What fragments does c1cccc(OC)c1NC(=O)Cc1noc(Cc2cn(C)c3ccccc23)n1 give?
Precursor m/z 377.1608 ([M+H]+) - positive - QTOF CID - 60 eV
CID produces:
mass	Relative
144.0813	100
109.0526	23
132.0815	15
143.0737	14
117.0578	12
128.0510	7
124.0760	7
159.0921	6
77.0391	6
115.0545	6
103.0545	5
91.0548	4
